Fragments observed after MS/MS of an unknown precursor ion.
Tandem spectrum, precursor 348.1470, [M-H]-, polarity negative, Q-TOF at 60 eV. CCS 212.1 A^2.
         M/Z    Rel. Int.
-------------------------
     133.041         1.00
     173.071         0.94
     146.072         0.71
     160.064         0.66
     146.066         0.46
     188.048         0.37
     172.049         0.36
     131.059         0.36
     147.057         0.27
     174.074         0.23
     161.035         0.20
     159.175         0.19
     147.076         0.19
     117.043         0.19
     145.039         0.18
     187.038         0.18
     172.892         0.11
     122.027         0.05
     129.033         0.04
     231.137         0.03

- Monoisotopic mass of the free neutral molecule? 349.1539
- Identify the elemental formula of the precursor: C19H18N5O2-
- Fragment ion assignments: 173.071 C10H9N2O-; 146.072 C8H8N3-; 133.041 C7H5N2O-
- Give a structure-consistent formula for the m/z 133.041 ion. C7H5N2O-
- Neutral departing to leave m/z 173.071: C9H9N3O
- MolecularFormula: C19H19N5O2
- RDBE: 13
- What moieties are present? nitrile; pyridine
- In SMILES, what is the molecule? Cc1ccc(-c2noc(CCc3c(C)[nH]c(=O)c(C#N)c3C)n2)nc1C
